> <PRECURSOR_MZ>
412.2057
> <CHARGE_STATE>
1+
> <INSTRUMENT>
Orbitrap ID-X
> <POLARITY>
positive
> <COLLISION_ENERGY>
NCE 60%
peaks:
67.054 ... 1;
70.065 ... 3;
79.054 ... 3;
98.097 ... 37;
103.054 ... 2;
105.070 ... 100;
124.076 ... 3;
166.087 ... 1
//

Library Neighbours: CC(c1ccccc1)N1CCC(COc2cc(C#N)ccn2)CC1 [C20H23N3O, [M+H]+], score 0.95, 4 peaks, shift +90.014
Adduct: [M+H]+
Neutral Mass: 411.1980
Formula: C23H29N3O2S
Fragments: 124.076 C7H10NO+, 105.070 C8H9+, 98.097 C6H12N+, 79.054 C6H7+, 70.065 C4H8N+
Smiles: CSc1cccc(NC(=O)N2CCCC(C)(C(=O)NCc3ccc(C)cc3)C2)c1
Name: 3-METHYL-N3-[(4-METHYLPHENYL)METHYL]-N1-[3-(METHYLSULFANYL)PHENYL]PIPERIDINE-1,3-DICARBOXAMIDE
